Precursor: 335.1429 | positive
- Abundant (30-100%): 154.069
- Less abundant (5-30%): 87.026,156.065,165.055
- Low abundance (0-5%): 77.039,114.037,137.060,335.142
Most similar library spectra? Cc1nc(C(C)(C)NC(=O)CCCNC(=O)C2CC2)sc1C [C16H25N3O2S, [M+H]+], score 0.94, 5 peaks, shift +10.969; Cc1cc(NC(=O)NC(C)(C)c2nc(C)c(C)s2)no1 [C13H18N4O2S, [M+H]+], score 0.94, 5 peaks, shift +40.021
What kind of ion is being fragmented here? [M+H]+
What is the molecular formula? C17H22N2O3S
Degree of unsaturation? 8
Which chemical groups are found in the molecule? amide, methoxy, benzene ring, thiazole
Proposed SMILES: C(=O)(NC(C)(C)c1nc(C)c(C)s1)c1ccc(OC)c(OC)c1
MS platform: Bruker timsTOF Pro 2
Energy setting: 20/40/60 eV combined
Collision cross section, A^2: 184.5
